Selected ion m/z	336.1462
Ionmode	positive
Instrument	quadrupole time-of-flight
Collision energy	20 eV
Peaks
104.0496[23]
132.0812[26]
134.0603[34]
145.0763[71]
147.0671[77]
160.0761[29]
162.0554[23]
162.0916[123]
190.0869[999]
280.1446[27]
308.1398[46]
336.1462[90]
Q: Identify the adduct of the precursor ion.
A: [M+H]+
Q: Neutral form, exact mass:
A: 335.1382
Q: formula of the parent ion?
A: C18H18N5O2+
Q: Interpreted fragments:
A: 190.0869 C11H12NO2+; 162.0916 C10H12NO+; 147.0671 C7H7N4+; 134.0603 C8H8NO+
Q: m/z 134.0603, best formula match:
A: C8H8NO+
Q: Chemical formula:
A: C18H17N5O2
Q: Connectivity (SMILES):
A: CC(C(=O)N1CCOc2ccccc21)n1nnc(-c2ccccc2)n1
Q: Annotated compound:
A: 1-(3,4-dihydro-2H-1,4-benzoxazin-4-yl)-2-(5-phenyl-2H-1,2,3,4-tetrazol-2-yl)propan-1-one
